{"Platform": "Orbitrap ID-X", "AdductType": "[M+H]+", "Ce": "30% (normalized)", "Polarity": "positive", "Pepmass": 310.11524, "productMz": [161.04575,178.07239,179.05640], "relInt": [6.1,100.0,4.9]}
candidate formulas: C13H19N5S2 (-0.7 ppm), C8H11F4N9 (+2.0 ppm), C12H15N5O5 (+2.1 ppm); 20 CHNOPSFCl formulas within 5 ppm
formula: C12H15N5O5
rdbe: 8
class: Nucleosides, nucleotides, and analogues > Pyrrolopyrimidine nucleosides and nucleotides
groups: amide, alcohol, pyrimidine
smiles: O=C(N)c1cn(C2OC(CO)C(O)C2O)c2ncnc(N)c12
name: sangivamycin
main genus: Streptomyces
